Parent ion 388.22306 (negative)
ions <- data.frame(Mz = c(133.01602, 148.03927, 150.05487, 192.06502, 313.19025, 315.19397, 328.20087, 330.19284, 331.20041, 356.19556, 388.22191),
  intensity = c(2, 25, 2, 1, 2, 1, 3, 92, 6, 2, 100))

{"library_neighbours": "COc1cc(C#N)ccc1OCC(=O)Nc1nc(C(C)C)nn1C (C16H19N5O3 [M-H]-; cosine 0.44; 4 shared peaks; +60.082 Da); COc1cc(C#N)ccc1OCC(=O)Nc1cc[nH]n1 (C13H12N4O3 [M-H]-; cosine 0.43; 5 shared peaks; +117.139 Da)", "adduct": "[M-H]-", "neutral_mass": "389.2315", "formula": "C21H31N3O4", "precursor_ion": "C21H30N3O4-", "fragments": "331.20041 C19H27N2O3-, 330.19284 C19H26N2O3-, 328.20087 C19H26N3O2-, 148.03927 C8H6NO2-", "rdbe": "8", "smiles": "COc1cc(C=NNC(=O)C2CCC(C(C)(C)C)CC2)ccc1OCC(N)=O", "instrument": "Orbitrap ID-X", "collision_energy": "NCE 20"}
